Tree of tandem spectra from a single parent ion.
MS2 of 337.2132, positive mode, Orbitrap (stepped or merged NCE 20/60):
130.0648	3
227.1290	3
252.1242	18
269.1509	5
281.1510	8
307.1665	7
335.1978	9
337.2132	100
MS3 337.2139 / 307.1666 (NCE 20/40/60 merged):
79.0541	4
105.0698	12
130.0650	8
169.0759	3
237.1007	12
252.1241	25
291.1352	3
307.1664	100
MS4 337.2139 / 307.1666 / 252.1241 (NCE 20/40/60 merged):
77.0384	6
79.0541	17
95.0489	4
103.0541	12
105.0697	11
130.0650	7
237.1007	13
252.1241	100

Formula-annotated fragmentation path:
C19H25N6+, minus C2H6 gives C17H19N6+, minus C3H5N gives C14H14N5+
- What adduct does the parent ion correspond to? [M+H]+
- MolecularFormula: C19H24N6
- SMILES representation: Cc1ccc(Nc2nc(N3CCCCC3)nc3c2cnn3C)c(C)c1
